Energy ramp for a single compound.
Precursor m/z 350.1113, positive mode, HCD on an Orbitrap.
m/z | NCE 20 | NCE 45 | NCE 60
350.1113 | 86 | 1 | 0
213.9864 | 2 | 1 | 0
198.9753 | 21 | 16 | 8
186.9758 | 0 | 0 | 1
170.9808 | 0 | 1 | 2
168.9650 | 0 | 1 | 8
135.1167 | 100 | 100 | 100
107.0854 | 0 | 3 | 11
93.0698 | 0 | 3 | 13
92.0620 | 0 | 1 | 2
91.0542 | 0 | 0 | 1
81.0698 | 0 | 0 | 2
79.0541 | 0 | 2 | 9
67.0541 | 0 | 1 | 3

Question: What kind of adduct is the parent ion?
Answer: [M+H]+
Question: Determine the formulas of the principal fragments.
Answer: 198.9753 C8H8BrO+, 135.1167 C10H15+, 107.0854 C8H11+, 93.0698 C7H9+
Question: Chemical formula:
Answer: C18H24BrNO
Question: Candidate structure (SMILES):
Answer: COc1ccc(Br)cc1CNC12CC3CC(CC(C3)C1)C2
Question: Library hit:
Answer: ABMA
